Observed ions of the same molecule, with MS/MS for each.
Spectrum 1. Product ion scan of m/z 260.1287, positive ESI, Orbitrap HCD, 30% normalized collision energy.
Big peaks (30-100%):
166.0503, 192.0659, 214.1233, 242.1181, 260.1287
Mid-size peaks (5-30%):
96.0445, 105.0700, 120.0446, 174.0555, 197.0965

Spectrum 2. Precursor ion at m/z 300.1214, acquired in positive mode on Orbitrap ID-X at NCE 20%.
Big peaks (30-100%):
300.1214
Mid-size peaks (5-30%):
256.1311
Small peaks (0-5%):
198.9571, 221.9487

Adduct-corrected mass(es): 277.1320 from 260.1287 as [M+H-H2O]+, 277.1322 from 300.1214 as [M+Na]+.
Formula	C15H19NO4
Fragments	from the [M+H-H2O]+ precursor, 242.1181 C15H16NO2+; 214.1233 C14H16NO+; 197.0965 C14H13O+; 192.0659 C10H10NO3+; 166.0503 C8H8NO3+
Name	Pinthunamide
Smiles	CC(=CC(=O)CC12C(=O)OC3(C)CCC1CC32)C(N)=O
